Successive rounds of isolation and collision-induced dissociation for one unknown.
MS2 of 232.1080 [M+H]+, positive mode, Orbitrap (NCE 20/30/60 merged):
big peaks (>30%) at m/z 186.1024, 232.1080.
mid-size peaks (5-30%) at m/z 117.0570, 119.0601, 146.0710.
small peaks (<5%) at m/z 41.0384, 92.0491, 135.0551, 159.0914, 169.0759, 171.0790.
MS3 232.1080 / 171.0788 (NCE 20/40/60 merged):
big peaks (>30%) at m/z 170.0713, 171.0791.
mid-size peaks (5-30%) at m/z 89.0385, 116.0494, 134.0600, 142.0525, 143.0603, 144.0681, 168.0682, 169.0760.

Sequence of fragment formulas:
C12H14N3O2+, minus C2H5O2 gives C10H9N3+
Formula	C12H13N3O2
Smiles	Cc1cnc2c(c1)c(C1CC1)nn2CC(=O)O
